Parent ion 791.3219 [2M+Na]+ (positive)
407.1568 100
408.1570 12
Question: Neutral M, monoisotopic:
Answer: 384.1661
Question: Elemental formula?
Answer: C19H23F3N2O3
Question: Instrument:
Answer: Bruker timsTOF Pro 2
Question: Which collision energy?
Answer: 60 eV
Question: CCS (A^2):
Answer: 265.8
